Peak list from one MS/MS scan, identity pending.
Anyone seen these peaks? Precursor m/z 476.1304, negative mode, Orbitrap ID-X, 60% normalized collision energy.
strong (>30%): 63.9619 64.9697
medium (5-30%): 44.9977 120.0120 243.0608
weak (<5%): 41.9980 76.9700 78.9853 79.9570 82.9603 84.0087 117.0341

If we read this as [M+HCOO]-, the neutral should be 476.1304 - 44.9982 = 431.1322 Da.
Elemental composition C21H22FN3O4S (+1.6 ppm, RDBE 12), picked from 102 formulas within 5 ppm.
Going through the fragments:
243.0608 C10H12FN2O2S-, loss of C12H11NO4
120.0120 C3H6NO2S-, loss of C19H17FN2O4
64.9697 HO2S-, loss of C22H22FN3O4
63.9619 O2S-, loss of C22H23FN3O4
Possible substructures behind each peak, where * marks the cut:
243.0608 *S(=O)(=O)N1CCN(c2ccccc2F)CC1
The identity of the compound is C1CN(c2ccccc2F)CCN1S(=O)(=O)CCNC(=O)c1cc2ccccc2o1, formula C21H22FN3O4S.
